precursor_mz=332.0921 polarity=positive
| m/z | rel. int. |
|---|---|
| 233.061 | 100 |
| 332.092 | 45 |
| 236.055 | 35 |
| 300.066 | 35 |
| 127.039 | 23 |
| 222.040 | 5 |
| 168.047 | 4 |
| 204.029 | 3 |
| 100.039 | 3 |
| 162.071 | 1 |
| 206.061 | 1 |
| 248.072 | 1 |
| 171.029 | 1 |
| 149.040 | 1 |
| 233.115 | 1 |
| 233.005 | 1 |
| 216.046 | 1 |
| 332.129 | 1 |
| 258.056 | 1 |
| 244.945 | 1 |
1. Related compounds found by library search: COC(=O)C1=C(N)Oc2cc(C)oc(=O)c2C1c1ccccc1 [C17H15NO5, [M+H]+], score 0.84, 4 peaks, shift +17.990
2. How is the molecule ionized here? [M+H]+
3. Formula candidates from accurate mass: C10H22NO7PS (-1.9 ppm), C17H14FNO5 (-2.3 ppm), C9H16ClF2N5O4 (-3.2 ppm), C10H19F2N3O3S2 (+3.7 ppm), C10H19FNO8P (+4.8 ppm); 35 CHNOPSFCl formulas within 5 ppm
4. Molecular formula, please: C17H14FNO5
5. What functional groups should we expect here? ester, methoxy, benzene ring, aryl fluoride
6. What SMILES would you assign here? COC(=O)C1=C(N)Oc2cc(C)oc(=O)c2C1c1ccccc1F
7. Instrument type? Orbitrap ID-X
8. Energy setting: NCE 20
